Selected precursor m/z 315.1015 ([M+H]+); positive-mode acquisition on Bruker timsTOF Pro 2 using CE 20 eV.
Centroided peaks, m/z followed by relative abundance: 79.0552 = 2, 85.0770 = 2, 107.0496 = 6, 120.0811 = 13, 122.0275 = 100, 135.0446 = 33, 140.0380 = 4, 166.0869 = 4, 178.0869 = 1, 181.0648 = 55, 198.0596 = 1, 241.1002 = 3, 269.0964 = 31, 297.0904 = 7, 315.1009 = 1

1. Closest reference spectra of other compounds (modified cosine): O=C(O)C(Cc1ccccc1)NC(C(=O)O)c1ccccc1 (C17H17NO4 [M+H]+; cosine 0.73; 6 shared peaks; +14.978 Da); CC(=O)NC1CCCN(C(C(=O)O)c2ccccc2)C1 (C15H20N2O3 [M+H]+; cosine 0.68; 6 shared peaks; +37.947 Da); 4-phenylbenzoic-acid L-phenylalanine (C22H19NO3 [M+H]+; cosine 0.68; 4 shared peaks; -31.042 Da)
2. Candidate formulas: C13H18N2O5S (+1.8 ppm), C16H14F4O2 (+3.9 ppm), C9H11F5N6O (+8.8 ppm); 62 CHNOPSFCl formulas within 10 ppm
3. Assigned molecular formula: C13H18N2O5S
4. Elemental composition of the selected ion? C13H19N2O5S+
5. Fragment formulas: 297.0904 C13H17N2O4S+, 269.0964 C12H17N2O3S+, 166.0869 C9H12NO2+, 135.0446 C8H7O2+, 122.0275 C3H8NO2S+, 120.0811 C8H10N+, 107.0496 C7H7O+
6. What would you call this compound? 2-[N-methyl-2-(N-methylmethanesulfonamido)acetamido]-2-phenylacetic acid
7. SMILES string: CN(C(=O)CN(C)S(C)(=O)=O)C(C(=O)O)c1ccccc1
